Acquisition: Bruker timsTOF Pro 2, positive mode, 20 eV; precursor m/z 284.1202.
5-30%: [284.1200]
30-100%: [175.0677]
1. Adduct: [M+H]+
2. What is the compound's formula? C16H14FN3O
3. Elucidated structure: Cc1ccn(Cc2ccn(-c3cccc(F)c3)n2)c(=O)c1
